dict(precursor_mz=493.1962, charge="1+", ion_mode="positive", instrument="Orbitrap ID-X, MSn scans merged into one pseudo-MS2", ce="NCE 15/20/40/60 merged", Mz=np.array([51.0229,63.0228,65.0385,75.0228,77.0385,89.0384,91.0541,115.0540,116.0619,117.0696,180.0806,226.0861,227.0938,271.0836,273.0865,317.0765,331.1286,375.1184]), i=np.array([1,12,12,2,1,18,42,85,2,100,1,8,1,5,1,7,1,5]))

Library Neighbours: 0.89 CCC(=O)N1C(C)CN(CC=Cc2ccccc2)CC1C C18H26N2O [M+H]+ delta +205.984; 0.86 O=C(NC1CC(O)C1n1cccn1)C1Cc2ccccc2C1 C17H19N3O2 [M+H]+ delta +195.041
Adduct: [M+H]+
Neutral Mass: 492.1897
Formula: C27H28N2O7
Precursor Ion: C27H29N2O7+
Diagnostic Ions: 91.0541 = benzyl/tropylium
Name: cilnidipine
Smiles: COCCOC(=O)C1=C(C)NC(C)=C(C(=O)OCC=Cc2ccccc2)C1c1cccc([N+](=O)[O-])c1
